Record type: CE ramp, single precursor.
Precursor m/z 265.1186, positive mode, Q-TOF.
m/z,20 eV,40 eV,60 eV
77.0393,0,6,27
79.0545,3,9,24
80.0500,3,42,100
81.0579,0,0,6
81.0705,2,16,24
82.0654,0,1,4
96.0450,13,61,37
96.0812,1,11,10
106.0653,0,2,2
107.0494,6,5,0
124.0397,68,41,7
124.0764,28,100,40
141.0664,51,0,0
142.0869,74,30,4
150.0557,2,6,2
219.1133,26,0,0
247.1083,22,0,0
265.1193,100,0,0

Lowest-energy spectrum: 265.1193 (C13H17N2O4+) on top. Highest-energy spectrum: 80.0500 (C5H6N+) on top.
Question: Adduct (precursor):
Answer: [M+H]+
Question: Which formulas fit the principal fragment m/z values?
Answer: 247.1083 C13H15N2O3+, 219.1133 C12H15N2O2+, 142.0869 C7H12NO2+, 141.0664 C6H9N2O2+, 124.0764 C7H10NO+, 124.0397 C6H6NO2+, 96.0812 C6H10N+, 96.0450 C5H6NO+
Question: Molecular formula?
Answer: C13H16N2O4
Question: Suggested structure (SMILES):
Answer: Cc1cc(CC(=O)N2C3CCC2C(C(=O)O)C3)no1
